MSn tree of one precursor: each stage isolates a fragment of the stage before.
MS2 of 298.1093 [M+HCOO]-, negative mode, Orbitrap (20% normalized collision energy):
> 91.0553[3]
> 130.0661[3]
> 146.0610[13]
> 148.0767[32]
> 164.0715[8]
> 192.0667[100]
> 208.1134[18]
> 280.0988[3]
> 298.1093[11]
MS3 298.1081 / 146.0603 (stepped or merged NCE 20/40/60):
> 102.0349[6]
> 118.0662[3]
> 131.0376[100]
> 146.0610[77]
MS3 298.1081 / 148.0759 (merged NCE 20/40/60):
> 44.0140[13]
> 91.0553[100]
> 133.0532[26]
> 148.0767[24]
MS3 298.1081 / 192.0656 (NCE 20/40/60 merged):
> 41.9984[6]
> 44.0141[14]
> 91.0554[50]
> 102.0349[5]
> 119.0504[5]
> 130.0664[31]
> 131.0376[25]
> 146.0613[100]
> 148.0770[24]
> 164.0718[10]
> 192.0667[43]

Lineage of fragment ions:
C17H16NO4-, minus C8H8O3 gives C9H8NO-
C17H16NO4-, minus C8H6O3 gives C9H10NO-
Question: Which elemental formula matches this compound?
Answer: C16H15NO2
Question: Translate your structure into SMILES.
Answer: O=C1CNC(c2ccccc2)C(c2ccccc2)O1
